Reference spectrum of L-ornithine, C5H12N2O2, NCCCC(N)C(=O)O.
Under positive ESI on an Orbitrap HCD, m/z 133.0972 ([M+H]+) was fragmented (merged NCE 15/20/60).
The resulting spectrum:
**DOMINANT [above 30% of base peak]** 70.065; 116.070
**INTERMEDIATE [5-30%]** 115.086; 133.097
